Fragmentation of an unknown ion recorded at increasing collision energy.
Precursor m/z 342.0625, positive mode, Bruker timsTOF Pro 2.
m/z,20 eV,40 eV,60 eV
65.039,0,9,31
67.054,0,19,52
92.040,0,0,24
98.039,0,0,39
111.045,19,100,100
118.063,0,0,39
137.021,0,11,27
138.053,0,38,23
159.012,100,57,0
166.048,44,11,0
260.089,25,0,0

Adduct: [M+H]+
Formula: C12H14F3NO5S
Smiles: Cc1cc(S(=O)(=O)N2CC(C(=O)O)C(C(F)(F)F)C2)c(C)o1
